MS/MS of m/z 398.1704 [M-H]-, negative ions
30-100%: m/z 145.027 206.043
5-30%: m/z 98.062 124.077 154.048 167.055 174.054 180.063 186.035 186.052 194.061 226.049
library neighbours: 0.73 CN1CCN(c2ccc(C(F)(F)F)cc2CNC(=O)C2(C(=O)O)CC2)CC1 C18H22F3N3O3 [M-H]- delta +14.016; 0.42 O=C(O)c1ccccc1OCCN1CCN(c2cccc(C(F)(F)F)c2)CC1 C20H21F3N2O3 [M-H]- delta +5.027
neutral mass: 399.1770
formula: C19H24F3N3O3
smiles: CN1CCN(c2ccc(C(F)(F)F)cc2CNC(=O)C2(C(=O)O)CCC2)CC1
name: 1-({[2-(4-methylpiperazin-1-yl)-5-(trifluoromethyl)phenyl]methyl}carbamoyl)cyclobutane-1-carboxylic acid
instrument: Bruker timsTOF Pro 2
collision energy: 60 eV
ccs: 193.2
